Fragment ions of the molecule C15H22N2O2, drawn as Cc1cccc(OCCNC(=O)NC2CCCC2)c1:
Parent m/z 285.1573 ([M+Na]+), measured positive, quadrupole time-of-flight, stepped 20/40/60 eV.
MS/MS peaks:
+++ > 30 %: [153.102 109.077 285.158]
++ 5–30 %: [97.076 117.070 91.055 115.055 135.093]
Ion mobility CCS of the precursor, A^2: 173.4
